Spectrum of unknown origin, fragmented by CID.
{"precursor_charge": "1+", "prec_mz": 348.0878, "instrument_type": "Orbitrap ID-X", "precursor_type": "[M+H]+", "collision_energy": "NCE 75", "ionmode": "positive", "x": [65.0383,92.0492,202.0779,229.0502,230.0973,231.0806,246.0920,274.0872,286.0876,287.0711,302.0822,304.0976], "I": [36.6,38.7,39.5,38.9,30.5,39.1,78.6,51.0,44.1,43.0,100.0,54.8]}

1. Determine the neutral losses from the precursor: CO2 (carbon dioxide) to 304.0976, CH2O2 (formic acid (or H2O + CO)) to 302.0822
2. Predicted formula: C20H13NO5
3. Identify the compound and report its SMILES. Nc1ccc2c(c1)C1(OC2=O)c2ccc(O)cc2Oc2cc(O)ccc21
4. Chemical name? 6-Aminofluorescein
